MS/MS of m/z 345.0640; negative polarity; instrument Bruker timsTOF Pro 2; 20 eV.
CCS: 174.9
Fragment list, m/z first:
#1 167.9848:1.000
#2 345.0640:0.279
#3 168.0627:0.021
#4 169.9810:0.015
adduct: [M-H]-
neutral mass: 346.0711
candidate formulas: C13H13F3N4O2S (+0.4 ppm), C8H16F2N6O3S2 (+5.6 ppm), C11H15N4O7P (+9.9 ppm); 110 CHNOPSFCl formulas within 10 ppm
formula: C13H13F3N4O2S
smiles: O=C(Nc1nnc(C(F)(F)F)s1)NC(CO)Cc1ccccc1
